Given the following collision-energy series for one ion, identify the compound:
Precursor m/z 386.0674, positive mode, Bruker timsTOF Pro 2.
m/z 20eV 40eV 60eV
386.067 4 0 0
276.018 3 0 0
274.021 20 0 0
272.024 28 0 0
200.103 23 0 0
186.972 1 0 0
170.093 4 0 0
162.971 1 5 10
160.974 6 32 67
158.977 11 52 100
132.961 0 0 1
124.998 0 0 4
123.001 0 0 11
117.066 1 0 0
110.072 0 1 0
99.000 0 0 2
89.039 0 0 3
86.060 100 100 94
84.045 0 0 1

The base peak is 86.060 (C4H8NO+) when the collision energy is low and 158.977 (C7H5Cl2+) when it is high.
Question: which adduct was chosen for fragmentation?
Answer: [M+H]+
Question: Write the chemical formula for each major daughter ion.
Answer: 272.024 C12H12Cl2NO2+, 200.103 C8H14N3O3+, 158.977 C7H5Cl2+, 123.001 C7H4Cl+, 86.060 C4H8NO+
Question: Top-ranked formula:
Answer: C16H17Cl2N3O4
Question: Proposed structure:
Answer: COCc1nc(C2COCCN2C(=O)Cc2c(Cl)cccc2Cl)no1
